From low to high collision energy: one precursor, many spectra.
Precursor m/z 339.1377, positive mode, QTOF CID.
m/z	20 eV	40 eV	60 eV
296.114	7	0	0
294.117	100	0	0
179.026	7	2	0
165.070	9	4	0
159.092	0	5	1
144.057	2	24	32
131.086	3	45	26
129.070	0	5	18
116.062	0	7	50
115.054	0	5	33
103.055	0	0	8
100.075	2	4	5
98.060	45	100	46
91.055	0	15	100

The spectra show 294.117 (C15H20NO3S+) as the strongest signal at low energy, with 91.055 (C7H7+) taking its place at high energy.
Precursor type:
[M+H]+
Label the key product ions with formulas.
294.117 C15H20NO3S+, 131.086 C10H11+, 129.070 C10H9+, 116.062 C9H8+, 115.054 C9H7+, 98.060 C5H8NO+, 91.055 C7H7+
Proposed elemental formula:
C16H22N2O4S
Annotation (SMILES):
CC1OCCN(S(=O)(=O)c2ccc3c(c2)CCCC3)C1C(N)=O
